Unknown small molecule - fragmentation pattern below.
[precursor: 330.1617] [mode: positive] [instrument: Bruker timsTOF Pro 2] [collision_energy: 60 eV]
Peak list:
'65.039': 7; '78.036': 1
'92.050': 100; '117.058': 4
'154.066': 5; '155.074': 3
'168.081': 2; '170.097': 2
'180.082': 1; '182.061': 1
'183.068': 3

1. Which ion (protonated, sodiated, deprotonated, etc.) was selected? [M+H]+
2. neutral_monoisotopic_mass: 329.1540
3. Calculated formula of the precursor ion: C18H21FN3O2+
4. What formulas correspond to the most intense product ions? 183.068 C12H9NO+, 117.058 C5H8FNO+
5. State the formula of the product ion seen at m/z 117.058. C5H8FNO+
6. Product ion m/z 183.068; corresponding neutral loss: C6H12FN2O
7. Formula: C18H20FN3O2
8. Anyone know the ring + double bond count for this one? 10
9. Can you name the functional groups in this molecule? amide, tertiary amine, benzene ring, pyridine, pyrrolidine
10. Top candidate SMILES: NC(=O)C1CC(F)CN1Cc1ccc(OCc2ccccn2)cc1
11. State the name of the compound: (2S,4R)-4-fluoro-1-({4-[(pyridin-2-yl)methoxy]phenyl}methyl)pyrrolidine-2-carboxamide
